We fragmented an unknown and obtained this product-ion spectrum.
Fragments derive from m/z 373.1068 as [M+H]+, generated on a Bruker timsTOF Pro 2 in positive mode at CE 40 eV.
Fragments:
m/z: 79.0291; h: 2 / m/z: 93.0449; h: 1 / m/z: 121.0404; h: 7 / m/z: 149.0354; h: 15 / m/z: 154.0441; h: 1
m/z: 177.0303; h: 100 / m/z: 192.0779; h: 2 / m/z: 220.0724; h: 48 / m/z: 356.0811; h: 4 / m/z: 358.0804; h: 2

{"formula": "C18H17ClN4O3", "smiles": "O=C1COc2ncc(C(=O)N3CCNC(c4ccccc4Cl)C3)cc2N1"}
